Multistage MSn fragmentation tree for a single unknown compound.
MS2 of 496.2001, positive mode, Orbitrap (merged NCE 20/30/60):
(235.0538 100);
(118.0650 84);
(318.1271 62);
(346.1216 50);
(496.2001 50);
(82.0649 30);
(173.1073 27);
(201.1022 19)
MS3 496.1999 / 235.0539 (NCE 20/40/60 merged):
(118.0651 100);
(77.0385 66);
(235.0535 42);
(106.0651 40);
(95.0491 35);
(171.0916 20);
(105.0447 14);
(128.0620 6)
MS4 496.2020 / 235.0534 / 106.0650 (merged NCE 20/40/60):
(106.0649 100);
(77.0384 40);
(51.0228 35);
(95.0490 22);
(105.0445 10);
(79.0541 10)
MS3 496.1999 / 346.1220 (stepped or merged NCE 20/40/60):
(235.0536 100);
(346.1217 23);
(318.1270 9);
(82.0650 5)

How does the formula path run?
C25H30N5O4S+, minus C14H19N3O2 gives C11H11N2O2S+, minus C4H3NO2S gives C7H8N+
C25H30N5O4S+, minus C8H10N2O gives C17H20N3O3S+
{"adduct": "[M+H]+", "formula": "C25H29N5O4S", "name": "1-[(3,5-DIMETHYL-1-PHENYL-1H-PYRAZOL-4-YL)SULFONYL]-N-(4-ACETAMIDOPHENYL)PIPERIDINE-4-CARBOXAMIDE", "smiles": "c1ccccc1-n1nc(C)c(S(=O)(=O)N2CCC(C(=O)Nc3ccc(NC(C)=O)cc3)CC2)c1C"}
